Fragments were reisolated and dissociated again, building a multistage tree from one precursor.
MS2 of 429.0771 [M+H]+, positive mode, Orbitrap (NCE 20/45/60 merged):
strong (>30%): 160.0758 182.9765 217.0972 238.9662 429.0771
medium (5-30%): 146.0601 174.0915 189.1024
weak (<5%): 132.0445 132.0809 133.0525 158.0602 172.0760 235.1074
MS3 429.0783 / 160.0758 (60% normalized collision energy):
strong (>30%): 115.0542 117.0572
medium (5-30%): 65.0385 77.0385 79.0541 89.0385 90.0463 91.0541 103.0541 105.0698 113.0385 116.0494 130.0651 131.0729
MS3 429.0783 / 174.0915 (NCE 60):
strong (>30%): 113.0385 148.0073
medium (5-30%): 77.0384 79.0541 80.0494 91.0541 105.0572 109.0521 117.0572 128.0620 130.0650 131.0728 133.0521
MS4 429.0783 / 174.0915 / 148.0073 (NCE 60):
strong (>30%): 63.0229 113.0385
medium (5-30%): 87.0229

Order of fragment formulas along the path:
C22H19Cl2N2O3+, minus C12H9Cl2NO2 gives C10H10NO+
C22H19Cl2N2O3+, minus C11H7Cl2NO2 gives C11H12NO+
1. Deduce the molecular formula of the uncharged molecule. C22H18Cl2N2O3
2. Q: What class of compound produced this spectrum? Lupin alkaloids / Cytisine and derivatives
3. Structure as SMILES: O=C(c1ccc(-c2c(Cl)cccc2Cl)o1)N1CC2CC(C1)c1cccc(=O)n1C2
